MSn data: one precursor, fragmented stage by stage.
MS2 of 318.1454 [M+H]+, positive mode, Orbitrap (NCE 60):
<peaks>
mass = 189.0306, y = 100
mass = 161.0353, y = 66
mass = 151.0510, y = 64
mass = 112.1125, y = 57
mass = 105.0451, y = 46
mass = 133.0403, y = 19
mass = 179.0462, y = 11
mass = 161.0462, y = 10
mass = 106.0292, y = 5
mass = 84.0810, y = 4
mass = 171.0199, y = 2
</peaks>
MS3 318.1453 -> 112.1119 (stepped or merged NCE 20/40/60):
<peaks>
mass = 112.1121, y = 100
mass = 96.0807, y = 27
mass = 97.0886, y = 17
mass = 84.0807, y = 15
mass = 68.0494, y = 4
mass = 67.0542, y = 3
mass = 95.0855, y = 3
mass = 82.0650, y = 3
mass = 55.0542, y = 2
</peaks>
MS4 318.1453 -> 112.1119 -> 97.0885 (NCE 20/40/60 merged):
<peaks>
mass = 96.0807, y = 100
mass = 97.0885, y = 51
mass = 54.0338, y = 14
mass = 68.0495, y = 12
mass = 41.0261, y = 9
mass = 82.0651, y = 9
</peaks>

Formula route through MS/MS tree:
C16H20N3O4+ -(C9H6N2O4)-> C7H14N+ -(CH3)-> C6H11N+
Formula	C16H19N3O4
Smiles	CC(C)(O)C1CCCN1C(=O)c1ccc2[nH]c(=O)c(=O)[nH]c2c1
